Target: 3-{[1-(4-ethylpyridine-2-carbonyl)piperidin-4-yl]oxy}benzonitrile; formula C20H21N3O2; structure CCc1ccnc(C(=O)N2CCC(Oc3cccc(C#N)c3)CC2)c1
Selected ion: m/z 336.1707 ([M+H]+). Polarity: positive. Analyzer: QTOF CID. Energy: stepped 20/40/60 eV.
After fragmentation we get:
336.172:0.773 <C20H22N3O2+>
217.134:0.135 <C13H17N2O+>
163.087:0.060 <C9H11N2O+>
134.060:0.098 <C8H8NO+>
124.076:0.041
106.066:1.000 <C7H8N+>
79.055:0.133 <C6H7+>
77.039:0.128 <C6H5+>
Collision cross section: 183.7
